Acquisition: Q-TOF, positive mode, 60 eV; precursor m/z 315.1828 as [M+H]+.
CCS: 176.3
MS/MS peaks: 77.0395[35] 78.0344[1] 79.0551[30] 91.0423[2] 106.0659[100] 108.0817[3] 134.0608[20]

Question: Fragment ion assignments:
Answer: 134.0608 C8H8NO+, 106.0659 C7H8N+, 79.0551 C6H7+, 77.0395 C6H5+
Question: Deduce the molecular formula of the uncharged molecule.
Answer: C17H22N4O2
Question: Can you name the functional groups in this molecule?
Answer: amide, pyridine
Question: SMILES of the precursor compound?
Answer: Cc1ccc(C(=O)NC2CCC(Cc3nnc(C)o3)C2)c(C)n1
